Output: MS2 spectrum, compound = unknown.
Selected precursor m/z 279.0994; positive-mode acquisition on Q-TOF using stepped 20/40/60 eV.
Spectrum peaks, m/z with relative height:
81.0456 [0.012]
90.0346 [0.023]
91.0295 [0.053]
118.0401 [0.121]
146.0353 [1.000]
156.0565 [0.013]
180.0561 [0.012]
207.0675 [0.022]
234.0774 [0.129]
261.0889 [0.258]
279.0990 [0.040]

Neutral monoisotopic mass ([M+H]+): 279.0994 - 1.0073 = 278.0921 Da
Taking C14H10N6O from the 34 candidates at 10 ppm (+1.9 ppm error, RDBE 13).
Fragment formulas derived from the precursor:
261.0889 C14H9N6+, loss of water (H2O)
146.0353 C7H4N3O+, loss of C7H7N3
118.0401 C6H4N3+, loss of C8H7N3O
Substructures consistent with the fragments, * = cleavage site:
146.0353 *C(=O)c1cnn2cccnc12
118.0401 *c1cnn2cccnc12
Hence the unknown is O=C(Nc1cccc2cn[nH]c12)c1cnn2cccnc12, corresponding to C14H10N6O.
